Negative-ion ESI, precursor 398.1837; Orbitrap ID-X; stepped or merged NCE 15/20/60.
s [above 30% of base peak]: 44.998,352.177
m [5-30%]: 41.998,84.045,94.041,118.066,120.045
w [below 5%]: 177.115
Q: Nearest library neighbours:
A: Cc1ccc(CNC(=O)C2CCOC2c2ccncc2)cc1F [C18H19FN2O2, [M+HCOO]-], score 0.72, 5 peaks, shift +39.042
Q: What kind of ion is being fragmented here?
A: [M+HCOO]-
Q: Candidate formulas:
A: C19H23N5O2 (+0.9 ppm), C15H28FNO7 (+1.5 ppm), C13H29Cl2N7 (-1.8 ppm), C16H27ClF3N3 (+2.7 ppm); 18 CHNOPSFCl formulas within 5 ppm
Q: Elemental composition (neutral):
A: C19H23N5O2
Q: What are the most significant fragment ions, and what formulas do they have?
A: 352.177 C19H22N5O2-; 120.045 C7H6NO-; 118.066 C8H8N-
Q: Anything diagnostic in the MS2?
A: 41.998 = cyanate
Q: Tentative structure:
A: O=C(NC1CCCN(c2cccnn2)C1)C1CCOC1c1cccnc1
